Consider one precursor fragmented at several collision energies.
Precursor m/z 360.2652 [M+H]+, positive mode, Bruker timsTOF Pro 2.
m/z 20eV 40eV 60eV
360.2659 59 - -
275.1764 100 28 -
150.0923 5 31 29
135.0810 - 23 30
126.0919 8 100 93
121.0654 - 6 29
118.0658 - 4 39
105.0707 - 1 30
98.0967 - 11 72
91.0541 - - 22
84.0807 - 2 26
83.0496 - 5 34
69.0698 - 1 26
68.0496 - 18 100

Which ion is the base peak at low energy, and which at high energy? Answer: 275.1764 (C16H23N2O2+) and 68.0496 (C4H6N+), respectively.
fragments: 275.1764 C16H23N2O2+; 150.0923 C9H12NO+; 135.0810 C9H11O+; 126.0919 C7H12NO+; 121.0654 C8H9O+; 118.0658 C8H8N+; 105.0707 C8H9+; 98.0967 C6H12N+
formula: C21H33N3O2
smiles: C(=O)(NCC(c1ccccc1OC)N1CCCCC1)C(C)C1CCNC1
name: N-[2-(2-methoxyphenyl)-2-(piperidin-1-yl)ethyl]-2-(pyrrolidin-3-yl)propanamide
